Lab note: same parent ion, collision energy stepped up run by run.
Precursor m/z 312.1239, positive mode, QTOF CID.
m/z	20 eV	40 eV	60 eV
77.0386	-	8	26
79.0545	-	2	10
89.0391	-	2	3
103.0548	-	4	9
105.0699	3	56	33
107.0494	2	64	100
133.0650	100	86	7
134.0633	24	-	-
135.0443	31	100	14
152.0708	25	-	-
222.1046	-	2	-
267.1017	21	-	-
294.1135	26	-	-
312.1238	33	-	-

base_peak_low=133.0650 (C9H9O+); base_peak_high=107.0494 (C7H7O+)
1. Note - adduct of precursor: [M+H]+
2. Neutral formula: C18H17NO4
3. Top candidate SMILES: O=C(O)c1ccc(CNC(=O)C2CCOc3ccccc32)cc1
